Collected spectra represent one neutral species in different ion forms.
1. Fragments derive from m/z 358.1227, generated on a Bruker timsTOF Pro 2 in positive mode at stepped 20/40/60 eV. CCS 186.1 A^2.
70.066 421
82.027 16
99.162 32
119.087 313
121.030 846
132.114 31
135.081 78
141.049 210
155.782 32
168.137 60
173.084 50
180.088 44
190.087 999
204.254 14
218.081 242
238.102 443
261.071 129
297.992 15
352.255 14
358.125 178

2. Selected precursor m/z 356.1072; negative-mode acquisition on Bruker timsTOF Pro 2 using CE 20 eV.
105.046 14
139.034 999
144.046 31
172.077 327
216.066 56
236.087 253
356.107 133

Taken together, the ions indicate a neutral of 357.1154 from 358.1227 as [M+H]+; 357.1145 from 356.1072 as [M-H]-.
MolecularFormula: C18H19N3O3S
Which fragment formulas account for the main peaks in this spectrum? from the [M-H]- precursor, 236.087 C11H14N3OS-, 216.066 C12H10NO3-, 172.077 C11H10NO-, 144.046 C9H6NO-, 139.034 C6H7N2S-
Proposed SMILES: c1ccc(C(=O)N2CCCC2C(=O)Nc2nc(C3CC3)cs2)c(O)c1
Molecule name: N-(4-cyclopropyl-1,3-thiazol-2-yl)-1-(2-hydroxybenzoyl)pyrrolidine-2-carboxamide
